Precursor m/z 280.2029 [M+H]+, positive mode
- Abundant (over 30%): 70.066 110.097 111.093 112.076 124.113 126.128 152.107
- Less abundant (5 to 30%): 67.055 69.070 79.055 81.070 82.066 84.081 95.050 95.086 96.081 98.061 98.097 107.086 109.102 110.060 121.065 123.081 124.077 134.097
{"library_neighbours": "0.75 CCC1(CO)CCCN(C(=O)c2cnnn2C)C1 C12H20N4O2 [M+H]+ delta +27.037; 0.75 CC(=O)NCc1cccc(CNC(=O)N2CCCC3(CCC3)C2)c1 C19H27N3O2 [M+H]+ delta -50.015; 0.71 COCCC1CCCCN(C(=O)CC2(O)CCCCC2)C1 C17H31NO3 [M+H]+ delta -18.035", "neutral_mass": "279.1947", "candidate_formulas": "C8H25N9S (+0.9 ppm), C15H25N3O2 (+3.4 ppm), C10H26ClN7 (+6.5 ppm); 9 CHNOPSFCl formulas within 10 ppm", "formula": "C15H25N3O2", "precursor_ion": "C15H26N3O2+", "smiles": "NC(=O)CC1(CNC(=O)N2CCCC(C3CC3)C2)CC1", "instrument": "Bruker timsTOF Pro 2", "collision_energy": "40 eV"}
